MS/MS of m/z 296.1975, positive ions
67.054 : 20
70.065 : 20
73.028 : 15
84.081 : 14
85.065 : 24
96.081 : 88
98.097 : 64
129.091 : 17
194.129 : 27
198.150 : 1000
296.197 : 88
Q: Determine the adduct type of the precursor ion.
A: [M+H]+
Q: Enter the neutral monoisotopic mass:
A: 295.1896
Q: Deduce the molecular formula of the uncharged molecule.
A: C15H25N3O3
Q: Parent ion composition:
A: C15H26N3O3+
Q: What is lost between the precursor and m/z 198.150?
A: C4H6N2O
Q: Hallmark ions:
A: 70.065 = pyrrolinium (proline/pyrrolidine immonium)
Q: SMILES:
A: CCc1nc(C2CCCN2CCOCC2CCCO2)no1
Q: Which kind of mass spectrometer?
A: Bruker timsTOF Pro 2
Q: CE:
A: stepped 20/40/60 eV
Q: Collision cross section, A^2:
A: 164.0
